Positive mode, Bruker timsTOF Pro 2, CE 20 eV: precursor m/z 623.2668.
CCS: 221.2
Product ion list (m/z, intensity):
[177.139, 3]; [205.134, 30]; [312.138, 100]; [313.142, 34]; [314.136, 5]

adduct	[2M+H]+
formula	C14H21N3O3S
precursor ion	C28H43N6O6S2+
smiles	CCNS(=O)(=O)N1CCCNC(=O)C1Cc1ccccc1
